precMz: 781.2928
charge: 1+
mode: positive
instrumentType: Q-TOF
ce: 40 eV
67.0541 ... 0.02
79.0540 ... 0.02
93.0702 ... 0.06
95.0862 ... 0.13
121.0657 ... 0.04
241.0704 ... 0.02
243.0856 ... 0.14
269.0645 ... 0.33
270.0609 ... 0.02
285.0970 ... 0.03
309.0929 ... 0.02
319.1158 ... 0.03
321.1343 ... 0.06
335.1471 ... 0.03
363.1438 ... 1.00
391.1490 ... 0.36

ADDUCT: [2M+H]+
FORMULA: C18H17F3N6O
GROUPS: amide; benzene ring; trifluoromethyl; alkyne
SMILES: C#CCCC1(CCC(=O)Nc2cc(-c3n[nH]c(C)n3)cc(C(F)(F)F)c2)N=N1
